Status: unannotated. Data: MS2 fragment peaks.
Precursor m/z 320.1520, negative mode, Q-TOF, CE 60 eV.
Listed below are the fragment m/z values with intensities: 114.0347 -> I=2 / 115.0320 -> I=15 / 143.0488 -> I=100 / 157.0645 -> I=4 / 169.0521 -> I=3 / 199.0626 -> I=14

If [M-H]- is correct, the neutral compound is 320.1520 + 1.0073 = 321.1593 Da.
Of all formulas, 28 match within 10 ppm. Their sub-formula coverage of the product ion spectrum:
C18H19N5O +1.0 ppm, 100%
C15H20FN5O2 -2.6 ppm, 100%
C16H24N3O2P -4.2 ppm, 100%
C17H24ClN3O -4.7 ppm, 100%
C15H23N5OS -9.5 ppm, 100%
Candidate C18H19N5O preferred (+1.0 ppm, RDBE 12); candidates such as C15H20FN5O2 achieve the same coverage only with more heteroatom kinds.
Key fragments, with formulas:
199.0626 C10H7N4O-, loss of C8H11N
157.0645 C11H9O-, loss of C7H9N5
143.0488 C10H7O-, loss of C8H11N5
115.0320 C7H3N2-, loss of C11H15N3O
Each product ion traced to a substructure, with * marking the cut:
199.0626 *CN(*)C(=O)c1ccc(-c2ncn[nH]2)cc1
Correct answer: Cn1cccc1C1CCCN1C(=O)c1ccc(-c2ncn[nH]2)cc1 with formula C18H19N5O
